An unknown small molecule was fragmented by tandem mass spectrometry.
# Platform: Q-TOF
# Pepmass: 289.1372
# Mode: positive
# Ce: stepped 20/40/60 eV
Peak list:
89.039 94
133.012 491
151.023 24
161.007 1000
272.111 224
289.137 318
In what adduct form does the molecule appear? [M+H]+. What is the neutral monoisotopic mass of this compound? 288.1296. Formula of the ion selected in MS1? C16H21N2OS+. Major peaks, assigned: 272.111 C16H18NOS+; 161.007 C9H5OS+; 133.012 C8H5S+. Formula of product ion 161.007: C9H5OS+. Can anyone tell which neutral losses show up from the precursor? H3N (ammonia) to 272.111. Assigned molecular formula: C16H20N2OS. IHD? 8. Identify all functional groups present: amide, primary amine, benzene ring, piperidine, thiophene. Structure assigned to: 1-[1-(1-benzothiophene-5-carbonyl)piperidin-3-yl]ethan-1-amine. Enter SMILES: CC(N)C1CCCN(C(=O)c2ccc3sccc3c2)C1.
